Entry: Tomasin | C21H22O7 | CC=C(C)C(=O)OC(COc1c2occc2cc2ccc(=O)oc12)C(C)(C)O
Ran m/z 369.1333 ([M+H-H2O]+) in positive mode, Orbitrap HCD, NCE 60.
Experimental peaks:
55.054 100 C4H7+
173.024 85 C10H5O3+
145.028 33
83.049 25 C5H7O+
157.029 18 C10H5O2+
203.034 18 C11H7O4+
89.038 13
67.054 12 C5H7+
201.019 12 C11H5O4+
147.044 11
171.044 11 C11H7O2+
129.033 11
199.040 8 C12H7O3+
65.038 5 C5H5+
117.033 4
131.049 4
